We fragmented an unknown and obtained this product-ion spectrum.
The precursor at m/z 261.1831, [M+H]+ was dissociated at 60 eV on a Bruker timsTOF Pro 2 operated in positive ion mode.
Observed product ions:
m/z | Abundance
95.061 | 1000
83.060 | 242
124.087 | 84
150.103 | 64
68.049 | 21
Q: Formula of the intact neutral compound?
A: C13H20N6
Q: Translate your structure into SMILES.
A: CCc1nc2n(n1)CC(NCc1cncn1C)CC2
